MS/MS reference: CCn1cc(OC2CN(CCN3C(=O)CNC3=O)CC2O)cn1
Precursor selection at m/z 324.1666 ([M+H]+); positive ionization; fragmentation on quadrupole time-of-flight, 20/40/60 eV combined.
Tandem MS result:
324.1673 999
127.0507 609
99.0557 338
156.0774 297
196.1086 191
194.0930 64
198.1229 34
82.0650 28
113.0715 22
